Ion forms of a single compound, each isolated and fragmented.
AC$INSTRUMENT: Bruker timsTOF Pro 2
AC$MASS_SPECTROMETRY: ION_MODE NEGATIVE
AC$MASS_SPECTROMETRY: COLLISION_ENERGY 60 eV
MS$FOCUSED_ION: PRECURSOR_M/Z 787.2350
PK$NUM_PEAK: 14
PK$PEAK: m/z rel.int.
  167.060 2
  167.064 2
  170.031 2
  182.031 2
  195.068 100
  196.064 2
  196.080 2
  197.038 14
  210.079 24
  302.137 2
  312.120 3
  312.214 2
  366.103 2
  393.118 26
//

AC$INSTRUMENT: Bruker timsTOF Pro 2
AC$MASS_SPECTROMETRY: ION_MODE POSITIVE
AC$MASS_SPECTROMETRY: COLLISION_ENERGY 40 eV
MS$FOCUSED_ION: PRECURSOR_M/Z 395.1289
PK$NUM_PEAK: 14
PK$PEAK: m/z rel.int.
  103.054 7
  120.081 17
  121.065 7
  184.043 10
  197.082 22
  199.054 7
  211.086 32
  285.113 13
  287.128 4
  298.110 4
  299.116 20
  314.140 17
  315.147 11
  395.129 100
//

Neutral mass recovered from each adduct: 394.1211 from 787.2350 as [2M-H]-; 394.1216 from 395.1289 as [M+H]+.
FORMULA	C19H18N6O2S
FRAGMENTS	from the [2M-H]- precursor, 210.079 C11H8N5-, 197.038 C8H9N2O2S-, 195.068 C11H7N4-
SMILES	Cc1cc(S(N)(=O)=O)ccc1CNc1ccc2nnc(-c3ccccc3)n2n1
NAME	3-methyl-4-[({3-phenyl-[1,2,4]triazolo[4,3-b]pyridazin-6-yl}amino)methyl]benzene-1-sulfonamide
